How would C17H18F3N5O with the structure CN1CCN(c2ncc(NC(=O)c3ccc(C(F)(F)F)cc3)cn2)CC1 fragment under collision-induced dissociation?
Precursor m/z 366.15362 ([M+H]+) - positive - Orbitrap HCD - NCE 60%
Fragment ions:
m/z (Th)	58.06491	69.04443	84.08048	109.06319	110.07101	120.05528	136.07416	137.08185	138.06595	163.06128	173.02080	198.05249	291.08594	309.09616	335.11118
rel. int.	30	3	4	3	9	4	15	2	27	6	70	3	3	100	4
